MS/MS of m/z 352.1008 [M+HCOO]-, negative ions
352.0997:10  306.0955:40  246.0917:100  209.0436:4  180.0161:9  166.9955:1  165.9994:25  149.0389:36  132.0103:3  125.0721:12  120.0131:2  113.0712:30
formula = C11H21N3O3S2
neutral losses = CH2O2 (formic acid from the adduct) to 306.0955
groups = sulfonamide, urea, thioether
smiles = C=C(C)CNC(=O)NCCS(=O)(=O)N1CCSCC1
instrument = Bruker timsTOF Pro 2
collision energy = 20 eV
ccs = 186.8
